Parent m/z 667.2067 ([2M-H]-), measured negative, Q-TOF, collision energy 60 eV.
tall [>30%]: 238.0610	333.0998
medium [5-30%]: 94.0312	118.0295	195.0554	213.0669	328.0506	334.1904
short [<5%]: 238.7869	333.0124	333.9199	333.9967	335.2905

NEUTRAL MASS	334.1066
FORMULA	C18H14N4O3
SMILES	O=C(Nc1cccnc1)c1ccc(NC(=O)c2cc[nH]c(=O)c2)cc1
